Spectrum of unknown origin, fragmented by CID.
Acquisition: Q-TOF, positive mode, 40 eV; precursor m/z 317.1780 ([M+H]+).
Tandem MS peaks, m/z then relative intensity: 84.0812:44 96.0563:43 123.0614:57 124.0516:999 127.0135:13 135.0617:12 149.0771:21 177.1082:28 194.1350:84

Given [M+H]+, one obtains M = 317.1780 - 1.0073 = 316.1707 Da.
Formula: C17H21FN4O, +2.5 ppm, RDBE 9 (one of 25 candidates at 10 ppm).
Working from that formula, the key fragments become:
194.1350 C12H17FN+, loss of C5H5N3O
124.0516 C5H6N3O+, loss of C12H16FN
123.0614 C8H8F+, loss of C9H14N4O
84.0812 C5H10N+, loss of C12H12FN3O; tetrahydropyridinium (piperidine type)
Candidate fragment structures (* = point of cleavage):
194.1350 *N1CCC(c2ccc(F)cc2C)CC1
124.0516 *C(=O)Nc1ccnn1C
123.0614 *C(*)c1ccc(F)cc1C
84.0812 *C1CCN(*)CC1
The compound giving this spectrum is 4-(4-fluoro-2-methylphenyl)-N-(1-methyl-1H-pyrazol-5-yl)piperidine-1-carboxamide, C17H21FN4O, SMILES Cc1cc(F)ccc1C1CCN(C(=O)Nc2ccnn2C)CC1.
